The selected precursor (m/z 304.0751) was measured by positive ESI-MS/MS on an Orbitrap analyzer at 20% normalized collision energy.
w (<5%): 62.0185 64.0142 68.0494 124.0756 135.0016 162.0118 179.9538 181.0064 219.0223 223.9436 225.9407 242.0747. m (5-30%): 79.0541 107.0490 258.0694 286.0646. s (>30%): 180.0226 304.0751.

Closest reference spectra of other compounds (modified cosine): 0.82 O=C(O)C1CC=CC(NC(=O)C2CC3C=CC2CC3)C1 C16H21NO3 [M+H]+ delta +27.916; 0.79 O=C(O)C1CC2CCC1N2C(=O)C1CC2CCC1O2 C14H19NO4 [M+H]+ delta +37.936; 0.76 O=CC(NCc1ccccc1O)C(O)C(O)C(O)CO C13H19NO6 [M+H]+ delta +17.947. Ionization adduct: [M+H]+. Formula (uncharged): C14H13N3O3S. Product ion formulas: 286.0646 C14H12N3O2S+, 258.0694 C13H12N3OS+, 180.0226 C7H6N3OS+, 124.0756 C7H10NO+, 107.0490 C7H7O+, 79.0541 C6H7+. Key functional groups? carboxylic acid, amide, pyrrolidine, thiophene, pyrimidine. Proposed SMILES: O=C(O)C1CC2CCC1N2C(=O)c1ncnc2ccsc12.
